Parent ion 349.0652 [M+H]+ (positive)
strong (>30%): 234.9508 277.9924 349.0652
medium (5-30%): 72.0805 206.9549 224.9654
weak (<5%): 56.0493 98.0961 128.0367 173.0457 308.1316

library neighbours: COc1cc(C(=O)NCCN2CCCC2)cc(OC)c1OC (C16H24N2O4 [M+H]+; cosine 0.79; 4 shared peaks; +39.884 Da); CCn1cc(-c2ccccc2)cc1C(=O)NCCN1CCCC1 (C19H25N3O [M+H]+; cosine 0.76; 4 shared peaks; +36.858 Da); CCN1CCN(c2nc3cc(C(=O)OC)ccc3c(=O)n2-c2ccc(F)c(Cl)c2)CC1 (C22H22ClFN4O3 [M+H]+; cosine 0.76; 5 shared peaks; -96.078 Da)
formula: C15H17BrN4O
smiles: O=C(NCCN1CCCC1)c1cc(Br)c2nccnc2c1
name: 8-bromo-N-[2-(pyrrolidin-1-yl)ethyl]quinoxaline-6-carboxamide
instrument: Orbitrap ID-X
collision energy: NCE 20/30/60 merged
